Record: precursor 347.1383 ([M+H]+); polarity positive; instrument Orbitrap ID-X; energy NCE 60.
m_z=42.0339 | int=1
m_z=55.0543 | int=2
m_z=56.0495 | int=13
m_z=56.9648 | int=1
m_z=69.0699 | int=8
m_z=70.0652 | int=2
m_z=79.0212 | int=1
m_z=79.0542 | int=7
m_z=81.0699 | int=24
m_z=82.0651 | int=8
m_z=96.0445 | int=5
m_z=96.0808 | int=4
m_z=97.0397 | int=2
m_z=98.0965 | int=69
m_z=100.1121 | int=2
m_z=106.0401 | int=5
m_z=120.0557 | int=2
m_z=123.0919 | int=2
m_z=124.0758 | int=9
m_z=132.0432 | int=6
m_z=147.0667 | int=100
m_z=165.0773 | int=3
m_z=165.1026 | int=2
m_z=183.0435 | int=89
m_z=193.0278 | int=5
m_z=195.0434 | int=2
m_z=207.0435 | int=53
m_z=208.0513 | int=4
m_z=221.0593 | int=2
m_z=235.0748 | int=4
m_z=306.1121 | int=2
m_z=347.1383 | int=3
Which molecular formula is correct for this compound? C16H19ClN6O
What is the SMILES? CC1CCN(C(=O)CC#N)CC1N(C)c1nc(Cl)nc2[nH]ccc12
